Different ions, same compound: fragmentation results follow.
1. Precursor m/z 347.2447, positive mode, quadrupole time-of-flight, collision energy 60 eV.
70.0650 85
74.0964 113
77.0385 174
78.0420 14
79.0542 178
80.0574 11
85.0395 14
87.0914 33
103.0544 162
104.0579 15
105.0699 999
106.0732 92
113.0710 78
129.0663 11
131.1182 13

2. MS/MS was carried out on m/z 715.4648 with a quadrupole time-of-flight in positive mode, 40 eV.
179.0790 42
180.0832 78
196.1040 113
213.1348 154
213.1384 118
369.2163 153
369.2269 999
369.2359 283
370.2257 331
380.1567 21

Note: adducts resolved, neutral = 346.2374 from 347.2447 as [M+H]+; 346.2378 from 715.4648 as [2M+Na]+.
{"formula": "C19H30N4O2", "fragments": "from the [2M+Na]+ precursor, 369.2269 C19H30N4NaO2+; 213.1348 C9H17N4O2+; 179.0790 C7H12N2NaO2+", "smiles": "CCN(CC)C(=O)CNC(=O)NC1CCN(C(C)c2ccccc2)C1"}
